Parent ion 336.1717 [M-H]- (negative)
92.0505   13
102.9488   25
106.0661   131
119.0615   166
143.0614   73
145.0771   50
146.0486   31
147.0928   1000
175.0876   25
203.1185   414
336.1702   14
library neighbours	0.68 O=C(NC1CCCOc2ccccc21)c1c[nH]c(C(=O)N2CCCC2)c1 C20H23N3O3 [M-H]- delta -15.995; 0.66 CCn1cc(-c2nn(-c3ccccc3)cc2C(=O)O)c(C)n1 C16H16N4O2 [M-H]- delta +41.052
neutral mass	337.1790
formula	C20H23N3O2
fragments	203.1185 C12H15N2O-, 147.0928 C9H11N2-, 119.0615 C7H7N2-
groups	amide, urea, benzene ring
smiles	CCC(=O)N1CCCc2ccc(NC(=O)Nc3cccc(C)c3)cc21
instrument	Orbitrap ID-X, MSn scans merged into one pseudo-MS2
collision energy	stepped or merged NCE 15/20/40/60
